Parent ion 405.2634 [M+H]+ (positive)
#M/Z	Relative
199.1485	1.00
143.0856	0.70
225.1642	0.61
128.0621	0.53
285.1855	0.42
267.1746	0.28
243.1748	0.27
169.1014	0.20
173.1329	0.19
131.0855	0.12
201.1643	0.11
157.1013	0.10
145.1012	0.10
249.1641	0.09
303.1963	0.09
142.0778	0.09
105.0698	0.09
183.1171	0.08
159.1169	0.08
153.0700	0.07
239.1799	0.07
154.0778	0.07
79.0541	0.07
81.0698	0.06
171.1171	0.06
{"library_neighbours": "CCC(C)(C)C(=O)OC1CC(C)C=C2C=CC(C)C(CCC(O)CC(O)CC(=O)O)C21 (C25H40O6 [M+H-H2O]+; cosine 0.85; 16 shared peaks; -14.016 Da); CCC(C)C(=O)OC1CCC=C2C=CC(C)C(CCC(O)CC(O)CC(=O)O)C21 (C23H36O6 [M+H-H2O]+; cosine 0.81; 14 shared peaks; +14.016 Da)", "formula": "C24H36O5", "precursor_ion": "C24H37O5+", "fragments": "285.1855 C19H25O2+, 267.1746 C19H23O+, 243.1748 C17H23O+, 225.1642 C17H21+, 199.1485 C15H19+, 169.1014 C13H13+, 143.0856 C11H11+, 128.0621 C10H8+", "groups": "ester, lactone, alcohol", "smiles": "CCC(C)C(=O)OC1CC(C)C=C2C=CC(C)C(CCC3CC(O)CC(=O)O3)C21", "name": "lovastatin", "reported_from": "Aspergillus terreus, Monascus ruber, Monascus purpureus, among others", "instrument": "Orbitrap ID-X, MSn scans merged into one pseudo-MS2", "collision_energy": "merged NCE 15/20/40/60"}
